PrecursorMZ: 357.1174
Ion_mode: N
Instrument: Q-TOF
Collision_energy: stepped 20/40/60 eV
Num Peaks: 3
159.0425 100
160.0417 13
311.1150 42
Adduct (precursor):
[M+HCOO]-
Which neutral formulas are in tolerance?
C16H21FO3S (-1.1 ppm), C14H15F3N4O (-1.9 ppm), C9H21N4O6P (-2.2 ppm), C9H21FN6OS2 (-3.3 ppm), C12H23ClFN2O2P (+7.1 ppm); 45 CHNOPSFCl formulas within 10 ppm
From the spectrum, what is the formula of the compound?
C14H15F3N4O
Name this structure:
N-[(4,5-dimethyl-4H-1,2,4-triazol-3-yl)methyl]-2-[3-(trifluoromethyl)phenyl]acetamide
Elucidated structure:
Cc1nnc(CNC(=O)Cc2cccc(C(F)(F)F)c2)n1C
